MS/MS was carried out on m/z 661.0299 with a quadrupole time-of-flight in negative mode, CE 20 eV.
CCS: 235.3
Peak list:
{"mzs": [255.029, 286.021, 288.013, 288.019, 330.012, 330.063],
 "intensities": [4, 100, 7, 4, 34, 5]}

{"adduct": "[2M-H]-", "neutral_mass": "331.0184", "fragments": "286.021 C11H12NO4S2-", "formula": "C12H13NO6S2", "rdbe": "7", "groups": "carboxylic acid; methoxy; sulfonamide; furan; thiophene", "smiles": "COCC(NS(=O)(=O)c1csc(C(=O)O)c1)c1ccco1"}
